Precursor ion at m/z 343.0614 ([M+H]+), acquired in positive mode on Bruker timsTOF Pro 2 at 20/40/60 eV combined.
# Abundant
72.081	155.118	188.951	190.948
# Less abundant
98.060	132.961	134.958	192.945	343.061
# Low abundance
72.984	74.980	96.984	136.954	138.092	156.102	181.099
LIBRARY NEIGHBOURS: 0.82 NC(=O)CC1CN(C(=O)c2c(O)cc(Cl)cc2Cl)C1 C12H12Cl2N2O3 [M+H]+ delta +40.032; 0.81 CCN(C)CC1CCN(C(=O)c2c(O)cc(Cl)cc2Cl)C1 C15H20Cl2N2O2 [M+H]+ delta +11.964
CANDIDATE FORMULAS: C15H16Cl2N2O3 (+1.0 ppm), C12H4F2N10O (+1.1 ppm), C11H17ClF5O2P (-9.8 ppm); 127 CHNOPSFCl formulas within 10 ppm
FORMULA: C15H16Cl2N2O3
PRECURSOR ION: C15H17Cl2N2O3+
GROUPS: amide; lactam; phenol; benzene ring; aryl chloride
SMILES: N1(C2CC2)CC(CNC(=O)c2c(O)cc(Cl)cc2Cl)CC1=O
NAME: 2,4-dichloro-N-[(1-cyclopropyl-5-oxopyrrolidin-3-yl)methyl]-6-hydroxybenzamide
